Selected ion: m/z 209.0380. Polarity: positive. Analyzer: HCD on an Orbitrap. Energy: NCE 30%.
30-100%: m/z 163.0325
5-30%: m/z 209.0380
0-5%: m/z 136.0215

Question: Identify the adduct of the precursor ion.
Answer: [M+H]+
Question: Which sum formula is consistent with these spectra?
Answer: C9H8N2O2S
Question: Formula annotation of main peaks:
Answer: 163.0325 C8H7N2S+
Question: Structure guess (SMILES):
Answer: c1cccc2sc(NCC(=O)O)nc12
